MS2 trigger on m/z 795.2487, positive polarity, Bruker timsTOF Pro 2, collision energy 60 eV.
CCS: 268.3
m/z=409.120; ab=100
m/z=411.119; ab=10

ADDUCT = [2M+Na]+
NEUTRAL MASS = 386.1300
FORMULA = C20H22N2O4S
